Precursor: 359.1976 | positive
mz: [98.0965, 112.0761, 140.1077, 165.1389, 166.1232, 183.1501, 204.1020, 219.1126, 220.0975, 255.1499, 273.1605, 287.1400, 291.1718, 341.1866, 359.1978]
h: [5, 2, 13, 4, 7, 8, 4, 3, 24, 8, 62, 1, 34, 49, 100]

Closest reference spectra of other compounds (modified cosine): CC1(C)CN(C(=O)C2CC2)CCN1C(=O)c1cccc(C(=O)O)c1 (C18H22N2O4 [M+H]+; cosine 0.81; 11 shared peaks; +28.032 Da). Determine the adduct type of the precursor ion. [M+H]+. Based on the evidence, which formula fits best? C20H26N2O4. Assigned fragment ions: 341.1866 C20H25N2O3+, 291.1718 C16H23N2O3+, 273.1605 C16H21N2O2+. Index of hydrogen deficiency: 9. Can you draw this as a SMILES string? CC1(C)CN(C(=O)C2CC2)CCN1C(=O)CCc1ccc(C(=O)O)cc1. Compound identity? 4-[3-(4-cyclopropanecarbonyl-2,2-dimethylpiperazin-1-yl)-3-oxopropyl]benzoic acid. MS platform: Bruker timsTOF Pro 2. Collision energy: 20 eV. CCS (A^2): 176.0.
